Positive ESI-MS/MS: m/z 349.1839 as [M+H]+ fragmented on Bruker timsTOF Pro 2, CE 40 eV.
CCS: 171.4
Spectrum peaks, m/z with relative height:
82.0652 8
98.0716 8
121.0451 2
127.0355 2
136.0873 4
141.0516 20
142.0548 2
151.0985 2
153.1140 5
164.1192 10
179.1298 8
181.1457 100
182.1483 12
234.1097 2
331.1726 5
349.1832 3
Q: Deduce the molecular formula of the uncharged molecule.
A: C18H22F2N4O
Q: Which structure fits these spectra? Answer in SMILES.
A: CCn1cnnc1C1CCN(C(=O)CCc2cccc(F)c2F)CC1
